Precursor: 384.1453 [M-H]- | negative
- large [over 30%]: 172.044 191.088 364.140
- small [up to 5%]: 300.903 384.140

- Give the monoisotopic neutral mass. 385.1523
- Give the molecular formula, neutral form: C19H25F2NO3S
- Which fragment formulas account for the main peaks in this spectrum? 364.140 C19H23FNO3S-; 172.044 C7H10NO2S-
- Notes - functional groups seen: amide, sulfone, benzene ring, aryl fluoride
- Tentative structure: O=C(CC1CCCS(=O)(=O)C1)NC1(c2ccc(F)cc2F)CCCCC1
- Instrument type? Bruker timsTOF Pro 2
- Energy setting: 20 eV
- CCS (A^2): 187.4
